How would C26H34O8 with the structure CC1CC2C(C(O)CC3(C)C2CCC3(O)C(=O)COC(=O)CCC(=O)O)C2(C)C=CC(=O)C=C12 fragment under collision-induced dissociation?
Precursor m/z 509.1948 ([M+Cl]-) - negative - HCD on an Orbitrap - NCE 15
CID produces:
343.190, 100; 373.201, 22 C22H29O5-; 417.092, 8; 473.218, 17 C26H33O8-.
